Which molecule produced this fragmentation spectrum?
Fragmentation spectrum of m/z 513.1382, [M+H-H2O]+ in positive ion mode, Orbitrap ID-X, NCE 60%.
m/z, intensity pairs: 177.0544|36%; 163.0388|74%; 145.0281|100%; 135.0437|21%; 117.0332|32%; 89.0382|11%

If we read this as [M+H-H2O]+, the neutral should be 513.1382 + 17.0033 = 530.1415 Da.
Candidate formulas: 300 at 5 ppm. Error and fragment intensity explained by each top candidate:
C21H27ClN4O10 -0.2 ppm, 100%
C21H26F4O11 +0.7 ppm, 100%
C26H26O12 -1.8 ppm, 100%
Equal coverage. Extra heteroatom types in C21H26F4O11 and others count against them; C26H26O12 stands (-1.8 ppm, RDBE 14).
Product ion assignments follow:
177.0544 C10H9O3+, loss of C16H16O8; feruloyl acylium
163.0388 C9H7O3+, loss of C17H18O8; caffeoyl acylium
145.0281 C9H5O2+, loss of C17H20O9
135.0437 C8H7O2+, loss of C18H18O9
117.0332 C8H5O+, loss of C18H20O10
89.0382 C7H5+, loss of C19H20O11
Substructures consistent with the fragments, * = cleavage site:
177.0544 *C(=O)C=Cc1ccc(O)c(OC)c1
163.0388 *C(=O)C=Cc1ccc(O)c(O)c1
135.0437 *C=Cc1ccc(O)c(O)c1
What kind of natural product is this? Shikimates and Phenylpropanoids > Phenylpropanoids (C6-C3) > Cinnamic acids and derivatives
The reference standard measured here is 4-Caffeoyl-5-feruloylquinic acid, C26H26O12, c1cc(C=CC(=O)OC2C(O)CC(O)(C(=O)O)CC2OC(=O)C=Cc2ccc(O)c(OC)c2)cc(O)c1O.
